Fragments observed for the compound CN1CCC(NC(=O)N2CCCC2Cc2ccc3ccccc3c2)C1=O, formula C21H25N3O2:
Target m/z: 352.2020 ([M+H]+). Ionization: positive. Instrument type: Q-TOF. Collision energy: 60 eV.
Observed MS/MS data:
70.0652  6 = C4H8N+
115.0544  9
127.0549  4 = C10H7+
141.0704  100 = C11H9+
152.0625  7 = C12H8+
153.0699  6 = C12H9+
165.0702  16 = C13H9+
166.0763  9 = C13H10+
167.0853  19 = C13H11+
178.0750  8 = C9H10N2O2+
180.0920  5 = C14H12+
193.0970  4 = C10H13N2O2+
219.1038  4 = C16H13N+
220.1121  9 = C16H14N+
238.1234  3 = C16H16NO+
